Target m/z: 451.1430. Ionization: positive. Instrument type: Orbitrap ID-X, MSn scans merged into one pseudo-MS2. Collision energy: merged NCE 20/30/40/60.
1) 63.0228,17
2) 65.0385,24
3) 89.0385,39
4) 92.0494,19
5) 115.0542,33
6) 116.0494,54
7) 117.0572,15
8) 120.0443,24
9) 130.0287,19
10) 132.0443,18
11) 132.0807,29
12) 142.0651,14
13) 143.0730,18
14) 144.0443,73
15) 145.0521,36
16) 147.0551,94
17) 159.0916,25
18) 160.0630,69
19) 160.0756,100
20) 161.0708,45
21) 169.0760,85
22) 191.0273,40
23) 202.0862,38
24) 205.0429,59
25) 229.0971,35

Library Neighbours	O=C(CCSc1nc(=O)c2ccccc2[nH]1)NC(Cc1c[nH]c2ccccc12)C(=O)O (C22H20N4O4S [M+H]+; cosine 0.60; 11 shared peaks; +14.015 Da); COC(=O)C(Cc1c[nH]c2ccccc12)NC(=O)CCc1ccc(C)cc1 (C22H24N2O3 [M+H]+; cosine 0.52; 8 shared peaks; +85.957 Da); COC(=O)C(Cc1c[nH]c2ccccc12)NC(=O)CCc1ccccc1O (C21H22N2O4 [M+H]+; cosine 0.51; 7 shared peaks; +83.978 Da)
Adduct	[M+H]+
Neutral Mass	450.1362
Candidate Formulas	C23H22N4O4S (-1.0 ppm), C22H26O8S (+2.0 ppm), C15H26F3N2O8P (-4.8 ppm), C28H19FN2O3 (-5.0 ppm); 144 CHNOPSFCl formulas within 5 ppm
Formula	C23H22N4O4S
Fragments	169.0760 C11H9N2+, 160.0756 C10H10NO+, 147.0551 C8H7N2O+
Groups	ester; amide; methoxy; thioether; benzene ring; indole; pyrimidine
Smiles	COC(=O)C(Cc1c[nH]c2ccccc12)NC(=O)CSCc1nc(=O)c2ccccc2[nH]1
Name	methyl rac-(2S)-3-(1H-indol-3-yl)-2-[[2-[(4-oxo-3H-quinazolin-2-yl)methylsulfanyl]acetyl]amino]propanoate
